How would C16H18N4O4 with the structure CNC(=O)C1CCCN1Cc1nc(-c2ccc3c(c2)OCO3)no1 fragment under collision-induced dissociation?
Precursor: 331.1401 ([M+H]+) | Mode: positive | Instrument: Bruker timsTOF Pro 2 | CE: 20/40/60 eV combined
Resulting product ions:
70.066 [23]  82.066 [2]  141.103 [100]  175.051 [5]  272.104 [11]  331.141 [7]
CCS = 179.8
